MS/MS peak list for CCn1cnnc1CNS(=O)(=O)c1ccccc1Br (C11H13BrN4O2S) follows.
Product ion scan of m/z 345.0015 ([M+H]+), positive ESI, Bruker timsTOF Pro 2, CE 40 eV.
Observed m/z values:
mz[70.0401] = 19 <C2H4N3+>, mz[82.0397] = 17 <C3H4N3+>, mz[97.0516] = 25 <C3H5N4+>, mz[98.0718] = 27 <C4H8N3+>, mz[110.0719] = 100 <C5H8N3+>, mz[154.9497] = 60 <C6H4Br+>
Ion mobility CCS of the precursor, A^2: 164.9
